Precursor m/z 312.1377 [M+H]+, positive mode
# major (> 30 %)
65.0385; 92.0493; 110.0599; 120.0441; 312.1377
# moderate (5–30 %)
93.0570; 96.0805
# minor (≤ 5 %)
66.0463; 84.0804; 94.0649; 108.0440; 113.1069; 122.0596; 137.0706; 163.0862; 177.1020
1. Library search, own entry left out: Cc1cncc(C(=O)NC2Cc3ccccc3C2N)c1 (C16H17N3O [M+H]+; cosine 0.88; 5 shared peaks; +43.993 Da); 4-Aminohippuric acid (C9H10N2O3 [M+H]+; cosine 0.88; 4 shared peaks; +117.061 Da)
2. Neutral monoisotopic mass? 311.1304
3. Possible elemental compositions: C14H21N3O3S (+0.2 ppm), C12H23F2N3S2 (+0.9 ppm), C15H14FN7 (+3.1 ppm); 15 CHNOPSFCl formulas within 5 ppm
4. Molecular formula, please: C14H21N3O3S
5. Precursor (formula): C14H22N3O3S+
6. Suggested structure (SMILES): Cc1ncccc1C(=O)NCC1CCN(S(C)(=O)=O)CC1
7. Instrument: Orbitrap ID-X, MSn scans merged into one pseudo-MS2
8. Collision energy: NCE 20/40/45/60 merged
